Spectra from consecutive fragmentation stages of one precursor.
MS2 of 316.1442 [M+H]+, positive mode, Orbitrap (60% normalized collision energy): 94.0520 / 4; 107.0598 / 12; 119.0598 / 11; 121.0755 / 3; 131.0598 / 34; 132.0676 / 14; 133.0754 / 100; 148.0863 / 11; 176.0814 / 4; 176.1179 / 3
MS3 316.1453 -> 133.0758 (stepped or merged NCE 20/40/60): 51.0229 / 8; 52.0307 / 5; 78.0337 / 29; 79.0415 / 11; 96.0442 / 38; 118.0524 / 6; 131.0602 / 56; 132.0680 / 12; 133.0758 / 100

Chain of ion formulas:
C17H19FN3O2+ -(C9H10FNO2)-> C8H9N2+
- Molecular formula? C17H18FN3O2
- Write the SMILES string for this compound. CC(Oc1ccccc1F)C(=O)NC1CN(c2ccccn2)C1
- Compound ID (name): 2-(2-fluorophenoxy)-N-[1-(pyridin-2-yl)azetidin-3-yl]propanamide
